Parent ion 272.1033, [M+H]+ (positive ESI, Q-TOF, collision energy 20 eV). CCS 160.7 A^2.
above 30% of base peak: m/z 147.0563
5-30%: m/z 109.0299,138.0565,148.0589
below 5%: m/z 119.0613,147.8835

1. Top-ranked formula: C14H13N3O3
2. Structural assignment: Cc1ccoc1C(=O)NCc1ccc2[nH]c(=O)[nH]c2c1
